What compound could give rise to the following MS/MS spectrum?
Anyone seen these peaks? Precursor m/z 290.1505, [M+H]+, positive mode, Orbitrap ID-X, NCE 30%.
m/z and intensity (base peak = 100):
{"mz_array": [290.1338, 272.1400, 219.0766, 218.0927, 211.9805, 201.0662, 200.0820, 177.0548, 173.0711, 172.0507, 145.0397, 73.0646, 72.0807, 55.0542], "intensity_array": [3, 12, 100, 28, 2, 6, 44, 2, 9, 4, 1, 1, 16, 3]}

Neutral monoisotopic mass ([M+H]+): 290.1505 - 1.0073 = 289.1432 Da
Note: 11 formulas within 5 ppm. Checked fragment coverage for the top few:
C7H21ClFN7O2 +1.0 ppm, 75%
C15H19N3O3 +2.0 ppm, 99%
C12H23ClF3NO +4.1 ppm, 72%
C11H23F3NO2P +4.7 ppm, 90%
Best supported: C15H19N3O3, mass error +2.0 ppm, RDBE 8.
Observed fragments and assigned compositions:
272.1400 C15H18N3O2+, loss of water (H2O)
218.0927 C11H12N3O2+, loss of C4H8O
201.0662 C11H9N2O2+, loss of C4H11NO
200.0820 C11H10N3O+, loss of C4H10O2
173.0711 C10H9N2O+, loss of C5H11NO2
172.0507 C9H6N3O+, loss of C6H14O2
72.0807 C4H10N+, loss of C11H10N2O3
Fragment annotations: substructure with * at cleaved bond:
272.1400 *CC(C)(C)NC(=O)c1nn(CC)c2ccccc2c1=O
218.0927 *NC(=O)c1nn(CC)c2ccccc2c1=O
201.0662 *C(=O)c1nn(CC)c2ccccc2c1=O
173.0711 *c1nn(CC)c2ccccc2c1=O
These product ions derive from CCn1nc(C(=O)NC(C)(C)CO)c(=O)c2ccccc21, molecular formula C15H19N3O3.
